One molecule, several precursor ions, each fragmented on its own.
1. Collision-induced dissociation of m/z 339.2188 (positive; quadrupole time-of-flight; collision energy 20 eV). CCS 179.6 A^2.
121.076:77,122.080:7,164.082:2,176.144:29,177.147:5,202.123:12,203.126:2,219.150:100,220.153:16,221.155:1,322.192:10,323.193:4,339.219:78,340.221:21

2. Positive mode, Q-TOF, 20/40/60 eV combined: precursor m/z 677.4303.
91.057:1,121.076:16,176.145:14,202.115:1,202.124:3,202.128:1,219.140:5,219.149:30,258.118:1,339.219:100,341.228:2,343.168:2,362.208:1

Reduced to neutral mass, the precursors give 338.2115 from 339.2188 as [M+H]+; 338.2115 from 677.4303 as [2M+H]+.
Identify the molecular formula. C20H26N4O. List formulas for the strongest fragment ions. from the [M+H]+ precursor, 322.192 C20H24N3O+, 219.150 C13H19N2O+, 202.123 C13H16NO+, 176.144 C12H18N+, 121.076 C7H9N2+. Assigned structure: C1CN(C(=O)NC2CCCc3cn[nH]c32)CC(C)(c2ccccc2)C1.
